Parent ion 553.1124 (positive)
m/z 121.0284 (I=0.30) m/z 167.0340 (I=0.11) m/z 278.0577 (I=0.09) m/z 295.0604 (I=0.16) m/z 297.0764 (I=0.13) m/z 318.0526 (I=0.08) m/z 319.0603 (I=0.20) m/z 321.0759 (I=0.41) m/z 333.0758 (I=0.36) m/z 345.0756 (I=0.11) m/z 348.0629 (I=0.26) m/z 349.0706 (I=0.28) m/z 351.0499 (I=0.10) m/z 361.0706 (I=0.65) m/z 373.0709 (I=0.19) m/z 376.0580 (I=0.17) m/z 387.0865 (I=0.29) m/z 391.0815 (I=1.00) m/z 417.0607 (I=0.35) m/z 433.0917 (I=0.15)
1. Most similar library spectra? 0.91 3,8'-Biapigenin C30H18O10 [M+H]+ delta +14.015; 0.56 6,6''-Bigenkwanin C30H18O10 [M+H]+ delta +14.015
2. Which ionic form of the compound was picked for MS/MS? [M+H]+
3. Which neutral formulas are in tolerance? C31H20O10 (-0.9 ppm), C23H23F2N4O6PS (+1.3 ppm), C22H14F2N10O6 (-2.6 ppm); 396 CHNOPSFCl formulas within 5 ppm
4. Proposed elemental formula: C31H20O10
5. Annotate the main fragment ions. 433.0917 C24H17O8+, 417.0607 C23H13O8+, 387.0865 C23H15O6+
6. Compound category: Flavonoids / Biflavonoids and polyflavonoids
7. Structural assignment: c1(=O)c(-c2c(O)cc(O)c3c(=O)cc(-c4ccc(O)cc4)oc23)c(-c2ccc(O)cc2)oc2cc(OC)cc(O)c12
8. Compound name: 3-[5,7-dihydroxy-2-(4-hydroxyphenyl)-4-oxochromen-8-yl]-5-hydroxy-2-(4-hydroxyphenyl)-7-methoxychromen-4-one
9. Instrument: Orbitrap ID-X
10. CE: 60% (normalized)
